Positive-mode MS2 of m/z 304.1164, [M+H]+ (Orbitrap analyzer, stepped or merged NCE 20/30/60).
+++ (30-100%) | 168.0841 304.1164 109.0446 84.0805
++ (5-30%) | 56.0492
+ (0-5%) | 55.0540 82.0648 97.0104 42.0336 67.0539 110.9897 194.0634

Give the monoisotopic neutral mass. 303.1093. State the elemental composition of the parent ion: C17H19FNOS+. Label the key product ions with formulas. 168.0841 C9H14NS+; 109.0446 C7H6F+; 84.0805 C5H10N+. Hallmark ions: 109.0446 = fluorobenzyl, 84.0805 = tetrahydropyridinium (piperidine type). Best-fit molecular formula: C17H18FNOS. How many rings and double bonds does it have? 9. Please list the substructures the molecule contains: amide, benzene ring, piperidine, thiophene, aryl fluoride. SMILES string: O=C(Cc1ccc(F)cc1)N1CCC(c2ccsc2)CC1.
